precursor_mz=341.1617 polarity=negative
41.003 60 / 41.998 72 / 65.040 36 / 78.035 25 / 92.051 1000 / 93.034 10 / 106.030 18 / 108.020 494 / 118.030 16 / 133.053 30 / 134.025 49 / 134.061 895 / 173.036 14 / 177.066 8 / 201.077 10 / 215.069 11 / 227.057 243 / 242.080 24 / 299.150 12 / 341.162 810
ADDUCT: [M-H]-
NEUTRAL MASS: 342.1692
CANDIDATE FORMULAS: C14H27FO8 (-0.1 ppm), C18H22N4O3 (-0.6 ppm), C14H26F3N2O2P (+1.7 ppm), C15H31FO3S2 (-2.6 ppm); 24 CHNOPSFCl formulas within 5 ppm
FORMULA: C18H22N4O3
PRECURSOR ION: C18H21N4O3-
FRAGMENTS: 227.057 C11H7N4O2-; 134.061 C8H8NO-; 108.020 C4H2N3O-; 92.051 C6H6N-; 41.998 CNO-
RDBE: 10
SMILES: CC(=O)Nc1ccc(C(=O)Nc2cnn(CC3CCOCC3)c2)cc1
INSTRUMENT: Orbitrap ID-X, MSn scans merged into one pseudo-MS2
COLLISION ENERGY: stepped or merged NCE 20/40/60
